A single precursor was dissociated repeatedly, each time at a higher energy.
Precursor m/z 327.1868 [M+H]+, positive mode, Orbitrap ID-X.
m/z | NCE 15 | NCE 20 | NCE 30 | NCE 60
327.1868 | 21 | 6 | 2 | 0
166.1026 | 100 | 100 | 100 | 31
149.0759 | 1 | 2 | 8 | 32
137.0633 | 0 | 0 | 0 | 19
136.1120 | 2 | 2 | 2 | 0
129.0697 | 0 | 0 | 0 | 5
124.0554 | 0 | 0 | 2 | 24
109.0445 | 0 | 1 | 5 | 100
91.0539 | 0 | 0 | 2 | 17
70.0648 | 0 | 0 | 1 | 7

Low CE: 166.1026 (C10H13FN+) most intense. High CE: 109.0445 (C7H6F+) most intense.
Q: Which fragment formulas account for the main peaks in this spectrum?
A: 166.1026 C10H13FN+, 149.0759 C10H10F+, 137.0633 C8H8FN+, 109.0445 C7H6F+, 91.0539 C7H7+
Q: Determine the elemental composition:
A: C20H23FN2O
Q: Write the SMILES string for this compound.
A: O=C(NCCCc1ccccc1)NCC1(c2ccc(F)cc2)CC1
